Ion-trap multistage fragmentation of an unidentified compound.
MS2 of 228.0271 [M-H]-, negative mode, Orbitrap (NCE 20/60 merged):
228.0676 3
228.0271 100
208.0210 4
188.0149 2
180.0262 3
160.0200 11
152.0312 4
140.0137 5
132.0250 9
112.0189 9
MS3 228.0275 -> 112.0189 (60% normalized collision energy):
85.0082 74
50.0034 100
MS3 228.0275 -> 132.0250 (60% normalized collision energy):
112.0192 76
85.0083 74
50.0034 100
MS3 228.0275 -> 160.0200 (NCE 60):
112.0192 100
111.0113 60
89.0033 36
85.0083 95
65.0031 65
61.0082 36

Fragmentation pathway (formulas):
C10H5F3NO2- -(C2H3F3O2)-> C8H2N-
C10H5F3NO2- -(CH2F2O)-> C9H3FNO-
Neutral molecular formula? C10H6F3NO2
Can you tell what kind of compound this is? Phenylpropanoids and polyketides / Coumarins and derivatives
Predicted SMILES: Nc1ccc2c(C(F)(F)F)cc(=O)oc2c1
